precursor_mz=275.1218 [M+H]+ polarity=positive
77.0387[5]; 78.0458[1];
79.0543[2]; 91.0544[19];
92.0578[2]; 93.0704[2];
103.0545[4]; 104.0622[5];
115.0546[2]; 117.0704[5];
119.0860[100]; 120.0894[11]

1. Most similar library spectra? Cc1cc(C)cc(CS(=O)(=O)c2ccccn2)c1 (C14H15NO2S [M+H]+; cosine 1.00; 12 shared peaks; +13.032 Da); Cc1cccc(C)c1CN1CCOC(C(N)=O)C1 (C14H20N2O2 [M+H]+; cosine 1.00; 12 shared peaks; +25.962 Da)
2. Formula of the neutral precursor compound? C15H18N2OS
3. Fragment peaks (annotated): 119.0860 C9H11+, 104.0622 C8H8+, 91.0544 C7H7+
4. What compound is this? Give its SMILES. Cc1ccc(C)c(CSCc2nnc(C3CC3)o2)c1
5. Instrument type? Bruker timsTOF Pro 2
6. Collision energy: stepped 20/40/60 eV
7. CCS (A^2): 159.8
